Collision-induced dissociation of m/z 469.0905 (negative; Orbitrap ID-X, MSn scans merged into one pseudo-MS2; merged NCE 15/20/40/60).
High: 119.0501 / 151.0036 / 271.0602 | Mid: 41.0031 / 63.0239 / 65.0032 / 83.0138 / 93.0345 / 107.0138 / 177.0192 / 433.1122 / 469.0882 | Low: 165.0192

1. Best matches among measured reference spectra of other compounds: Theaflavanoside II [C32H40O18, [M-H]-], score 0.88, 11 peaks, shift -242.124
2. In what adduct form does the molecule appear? [M+Cl]-
3. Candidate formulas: C21H22O10 (-0.5 ppm), C14H21F2N8O2PS (-0.7 ppm), C24H25Cl2FO2 (-1.1 ppm), C20H26ClF2O4P (-3.3 ppm), C10H23F4N4O8P (+4.9 ppm); 132 CHNOPSFCl formulas within 5 ppm
4. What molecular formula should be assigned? C21H22O10
5. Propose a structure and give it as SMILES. C1C(=O)c2c(O)cc(OC3OC(CO)C(O)C(O)C3O)cc2OC1c1ccc(O)cc1
6. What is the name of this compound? Prunin
7. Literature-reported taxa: Prunus avium, Prunus davidiana and others
